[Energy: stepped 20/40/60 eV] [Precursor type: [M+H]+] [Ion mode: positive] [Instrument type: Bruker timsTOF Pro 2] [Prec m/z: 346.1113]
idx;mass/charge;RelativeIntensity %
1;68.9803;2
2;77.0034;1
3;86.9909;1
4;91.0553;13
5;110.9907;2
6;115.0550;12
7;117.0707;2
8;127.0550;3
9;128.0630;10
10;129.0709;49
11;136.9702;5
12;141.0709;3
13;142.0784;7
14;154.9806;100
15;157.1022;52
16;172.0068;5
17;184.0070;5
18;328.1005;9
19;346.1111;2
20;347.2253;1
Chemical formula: C18H19NO4S
Which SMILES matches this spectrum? O=C(O)c1csc(C(=O)NCC2(CO)CCC2c2ccccc2)c1
